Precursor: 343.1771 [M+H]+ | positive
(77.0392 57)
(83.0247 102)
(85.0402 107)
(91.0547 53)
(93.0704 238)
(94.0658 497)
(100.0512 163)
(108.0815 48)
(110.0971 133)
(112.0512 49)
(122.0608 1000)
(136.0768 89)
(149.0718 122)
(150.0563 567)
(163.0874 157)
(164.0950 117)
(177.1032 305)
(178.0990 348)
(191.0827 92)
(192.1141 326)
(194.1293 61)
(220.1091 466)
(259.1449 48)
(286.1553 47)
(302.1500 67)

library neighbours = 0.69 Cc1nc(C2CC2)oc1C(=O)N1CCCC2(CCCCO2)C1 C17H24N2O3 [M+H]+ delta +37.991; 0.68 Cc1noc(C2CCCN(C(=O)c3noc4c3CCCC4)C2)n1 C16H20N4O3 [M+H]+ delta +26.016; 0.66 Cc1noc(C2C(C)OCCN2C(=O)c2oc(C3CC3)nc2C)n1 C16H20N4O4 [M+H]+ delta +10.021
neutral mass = 342.1692
candidate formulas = C17H30Cl2F2 (+1.6 ppm), C18H22N4O3 (+1.8 ppm), C14H26F3N2O2P (+4.2 ppm); 48 CHNOPSFCl formulas within 10 ppm
formula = C18H22N4O3
smiles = Cc1nnc(C23CCCC2CN(C(=O)c2oc(C4CC4)nc2C)C3)o1
instrument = Bruker timsTOF Pro 2
collision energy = 40 eV
ccs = 182.7
